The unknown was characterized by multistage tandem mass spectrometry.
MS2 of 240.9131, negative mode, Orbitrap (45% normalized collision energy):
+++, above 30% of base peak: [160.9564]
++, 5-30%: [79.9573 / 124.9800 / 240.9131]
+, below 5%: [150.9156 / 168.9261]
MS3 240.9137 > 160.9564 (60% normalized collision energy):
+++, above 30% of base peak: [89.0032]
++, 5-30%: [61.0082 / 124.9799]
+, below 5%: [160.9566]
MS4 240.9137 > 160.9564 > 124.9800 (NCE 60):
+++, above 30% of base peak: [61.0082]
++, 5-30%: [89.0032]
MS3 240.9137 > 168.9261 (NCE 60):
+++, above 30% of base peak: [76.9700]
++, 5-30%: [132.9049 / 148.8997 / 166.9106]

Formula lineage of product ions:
C6H3Cl2O4S- -(O3S)-> C6H3Cl2O- -(ClH)-> C6H2ClO-
1. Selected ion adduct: [M-H]-
2. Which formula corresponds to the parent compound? C6H4Cl2O4S
3. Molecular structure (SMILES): O=S(=O)(O)c1cc(Cl)cc(Cl)c1O
